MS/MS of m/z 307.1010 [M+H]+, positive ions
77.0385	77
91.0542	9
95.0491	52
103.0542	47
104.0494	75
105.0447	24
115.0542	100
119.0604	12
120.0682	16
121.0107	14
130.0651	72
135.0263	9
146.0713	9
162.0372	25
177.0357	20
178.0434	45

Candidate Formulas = C13H19FO5S (0.0 ppm), C17H14N4S (-0.6 ppm), C16H18O4S (+3.7 ppm), C8H14F4N4O4 (-4.6 ppm); 26 CHNOPSFCl formulas within 5 ppm
Formula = C17H14N4S
Diagnostic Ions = 77.0385 = phenyl
Smiles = C1=C(c2ccccc2)Sc2nnc(-c3ccccc3)n2NC1
Instrument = Orbitrap ID-X
Collision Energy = NCE 60
